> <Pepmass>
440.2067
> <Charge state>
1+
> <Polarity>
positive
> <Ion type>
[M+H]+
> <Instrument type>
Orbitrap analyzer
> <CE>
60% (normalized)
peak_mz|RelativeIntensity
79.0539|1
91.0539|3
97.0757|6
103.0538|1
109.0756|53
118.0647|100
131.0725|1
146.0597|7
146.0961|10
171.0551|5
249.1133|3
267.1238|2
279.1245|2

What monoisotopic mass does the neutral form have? 439.2008
So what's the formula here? C26H25N5O2
Output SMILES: Cc1cc(C)n(-c2nc(-c3ccccc3)cc(=O)n2CC(=O)N2CCCc3ccccc32)n1
